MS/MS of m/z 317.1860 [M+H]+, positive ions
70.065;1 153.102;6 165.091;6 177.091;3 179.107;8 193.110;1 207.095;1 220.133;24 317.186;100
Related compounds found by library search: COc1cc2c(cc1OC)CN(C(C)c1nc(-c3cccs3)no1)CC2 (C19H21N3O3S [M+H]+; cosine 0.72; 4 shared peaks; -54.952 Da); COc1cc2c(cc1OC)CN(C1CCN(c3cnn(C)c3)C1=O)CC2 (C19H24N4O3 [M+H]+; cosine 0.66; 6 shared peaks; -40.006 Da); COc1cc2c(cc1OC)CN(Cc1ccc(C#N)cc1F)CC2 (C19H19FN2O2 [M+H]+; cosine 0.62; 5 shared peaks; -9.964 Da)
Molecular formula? C18H24N2O3
Determine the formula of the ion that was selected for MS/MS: C18H25N2O3+
Which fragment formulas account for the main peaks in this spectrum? 220.133 C13H18NO2+; 179.107 C11H15O2+; 177.091 C11H13O2+; 165.091 C10H13O2+; 153.102 C8H13N2O+
Precursor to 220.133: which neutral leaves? C5H7NO
Name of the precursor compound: 1-cyclopropyl-3-(6,7-dimethoxy-1,2,3,4-tetrahydroisoquinolin-2-yl)pyrrolidin-2-one
Structure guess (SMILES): c1(OC)cc2c(cc1OC)CCN(C1CCN(C3CC3)C1=O)C2
Which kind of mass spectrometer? Orbitrap ID-X
CE: 20% (normalized)
